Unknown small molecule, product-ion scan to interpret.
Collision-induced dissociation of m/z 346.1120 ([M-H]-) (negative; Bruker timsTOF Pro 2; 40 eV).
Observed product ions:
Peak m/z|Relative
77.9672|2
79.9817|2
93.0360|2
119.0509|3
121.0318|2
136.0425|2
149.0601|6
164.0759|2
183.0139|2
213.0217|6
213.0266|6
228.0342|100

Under [M-H]-, neutral M equals 346.1120 + 1.0073 = 347.1193 Da.
Accurate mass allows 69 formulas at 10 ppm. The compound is C18H21NO4S (+0.4 ppm, 9 rings plus double bonds).
Candidate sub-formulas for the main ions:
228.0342 C9H10NO4S-, loss of C9H10
213.0217 C9H9O4S-, loss of C9H11N
149.0601 C9H9O2-, loss of C9H11NO2S
Substructures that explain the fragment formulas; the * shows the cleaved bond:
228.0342 *NS(=O)(=O)c1ccc2c(c1)OCCCO2
213.0217 *S(=O)(=O)c1ccc2c(c1)OCCCO2
149.0601 *c1ccc2c(c1)OCCCO2
Taken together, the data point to N-[1-(2-methylphenyl)ethyl]-3,4-dihydro-2H-1,5-benzodioxepine-7-sulfonamide (C18H21NO4S; Cc1ccccc1C(C)NS(=O)(=O)c1ccc2c(c1)OCCCO2).
